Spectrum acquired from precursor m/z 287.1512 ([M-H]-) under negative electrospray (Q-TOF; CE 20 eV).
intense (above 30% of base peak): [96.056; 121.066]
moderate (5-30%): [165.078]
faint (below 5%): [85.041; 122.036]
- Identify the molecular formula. C15H20N4O2
- Structure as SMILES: c1(C)cc(C)ccc1OCCNC(=O)NCc1cc[nH]n1
